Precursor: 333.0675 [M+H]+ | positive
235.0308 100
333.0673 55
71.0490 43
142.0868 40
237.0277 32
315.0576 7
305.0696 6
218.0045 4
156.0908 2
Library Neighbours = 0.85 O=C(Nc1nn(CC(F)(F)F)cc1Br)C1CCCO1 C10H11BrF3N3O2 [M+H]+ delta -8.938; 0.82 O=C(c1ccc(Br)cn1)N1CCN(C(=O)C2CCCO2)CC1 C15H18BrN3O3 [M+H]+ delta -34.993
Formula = C13H17ClN2O4S
Precursor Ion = C13H18ClN2O4S+
Fragments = 315.0576 C13H16ClN2O3S+, 235.0308 C8H12ClN2O2S+, 218.0045 C8H9ClNO2S+, 142.0868 C7H12NO2+, 71.0490 C4H7O+
Smiles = c1(Cl)cccc(S(=O)(=O)NCCNC(=O)C2CCCO2)c1
Name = N-[2-(3-chlorobenzenesulfonamido)ethyl]oxolane-2-carboxamide
Instrument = Bruker timsTOF Pro 2
Collision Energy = 20 eV
Ccs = 174.0
